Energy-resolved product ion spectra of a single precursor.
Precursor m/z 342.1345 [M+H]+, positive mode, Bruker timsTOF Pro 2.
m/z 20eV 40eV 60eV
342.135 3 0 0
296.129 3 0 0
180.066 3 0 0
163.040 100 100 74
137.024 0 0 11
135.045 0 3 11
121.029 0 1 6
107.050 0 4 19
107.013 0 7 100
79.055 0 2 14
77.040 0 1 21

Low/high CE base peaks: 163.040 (C9H7O3+) / 107.013 (C6H3O2+).
Exercise: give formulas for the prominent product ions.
163.040 C9H7O3+; 137.024 C7H5O3+; 135.045 C8H7O2+; 107.050 C7H7O+; 107.013 C6H3O2+; 79.055 C6H7+; 77.040 C6H5+
Which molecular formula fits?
C19H19NO5
Report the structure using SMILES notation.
Cc1cc(C)cc(C(NC(=O)c2cccc3c2OCCO3)C(=O)O)c1
What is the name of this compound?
2-[(2,3-dihydro-1,4-benzodioxin-5-yl)formamido]-2-(3,5-dimethylphenyl)acetic acid
